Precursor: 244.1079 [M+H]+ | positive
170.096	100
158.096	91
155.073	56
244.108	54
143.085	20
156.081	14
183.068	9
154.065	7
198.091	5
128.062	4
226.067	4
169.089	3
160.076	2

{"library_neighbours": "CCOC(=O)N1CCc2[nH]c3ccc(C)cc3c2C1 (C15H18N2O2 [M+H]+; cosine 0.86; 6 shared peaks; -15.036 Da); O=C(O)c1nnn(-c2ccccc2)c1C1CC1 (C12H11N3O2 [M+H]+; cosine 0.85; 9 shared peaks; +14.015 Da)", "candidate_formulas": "C13H13N3O2 (-0.6 ppm), C5H15ClFN7O (-1.8 ppm), C8H14ClN7 (+2.9 ppm), C8H16F3N3S (-4.4 ppm); 7 CHNOPSFCl formulas within 5 ppm", "formula": "C13H13N3O2", "smiles": "O=C(O)c1nnn(-c2ccc(C)cc2)c1C1CC1", "instrument": "Orbitrap ID-X", "collision_energy": "20% (normalized)"}
